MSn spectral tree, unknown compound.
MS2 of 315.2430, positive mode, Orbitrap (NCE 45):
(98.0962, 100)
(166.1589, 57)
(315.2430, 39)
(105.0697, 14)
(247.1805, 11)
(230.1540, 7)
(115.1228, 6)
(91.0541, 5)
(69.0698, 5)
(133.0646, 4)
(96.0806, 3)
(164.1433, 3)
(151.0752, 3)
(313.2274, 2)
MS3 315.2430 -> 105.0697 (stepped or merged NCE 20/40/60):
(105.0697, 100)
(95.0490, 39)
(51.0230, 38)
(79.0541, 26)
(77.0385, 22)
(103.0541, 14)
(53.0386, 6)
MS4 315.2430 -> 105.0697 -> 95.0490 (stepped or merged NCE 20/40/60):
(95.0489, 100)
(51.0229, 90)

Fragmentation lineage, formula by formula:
C20H31N2O+ -(C12H22N2O)-> C8H9+
Adduct: [M+H]+
Formula: C20H30N2O
Smiles: O=C(CCc1ccccc1)NCC1CCN(C2CCCC2)CC1
